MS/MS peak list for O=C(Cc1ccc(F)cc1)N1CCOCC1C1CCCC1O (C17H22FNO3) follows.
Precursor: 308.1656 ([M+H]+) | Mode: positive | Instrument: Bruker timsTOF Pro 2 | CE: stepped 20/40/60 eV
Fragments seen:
109.0452 ... 100 <C7H6F+> / 290.1555 ... 64 <C17H21FNO2+> / 154.1231 ... 62 <C9H16NO+> / 86.0603 ... 52 <C4H8NO+> / 222.0927 ... 18 <C12H13FNO2+> / 180.0821 ... 16 <C10H11FNO+> / 308.1659 ... 12 <C17H23FNO3+> / 83.0295 ... 7 / 172.1340 ... 7 <C9H18NO2+> / 72.0448 ... 7 <C3H6NO+>
Ion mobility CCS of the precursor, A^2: 169.4
